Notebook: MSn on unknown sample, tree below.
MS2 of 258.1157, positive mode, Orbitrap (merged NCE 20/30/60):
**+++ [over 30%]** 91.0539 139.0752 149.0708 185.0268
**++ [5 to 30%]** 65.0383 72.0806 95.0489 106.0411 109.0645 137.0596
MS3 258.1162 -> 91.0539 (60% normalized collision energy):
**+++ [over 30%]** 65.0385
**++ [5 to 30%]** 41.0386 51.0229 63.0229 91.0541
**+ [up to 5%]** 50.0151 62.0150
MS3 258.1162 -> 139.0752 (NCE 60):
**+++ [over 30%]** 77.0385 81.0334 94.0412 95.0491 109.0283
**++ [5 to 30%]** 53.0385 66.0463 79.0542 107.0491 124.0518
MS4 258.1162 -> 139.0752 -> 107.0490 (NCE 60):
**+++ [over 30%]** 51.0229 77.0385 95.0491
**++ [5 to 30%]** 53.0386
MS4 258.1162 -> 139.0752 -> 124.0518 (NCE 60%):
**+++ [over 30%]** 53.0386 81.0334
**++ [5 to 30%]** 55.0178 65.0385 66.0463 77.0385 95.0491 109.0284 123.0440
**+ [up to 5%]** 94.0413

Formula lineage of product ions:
C12H20NO3S+ -(C5H13NO3S)-> C7H7+
Which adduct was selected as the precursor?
[M+H]+
What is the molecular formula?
C12H19NO3S
Assigned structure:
CCN(CC)S(=O)(=O)c1ccc(OC)c(C)c1
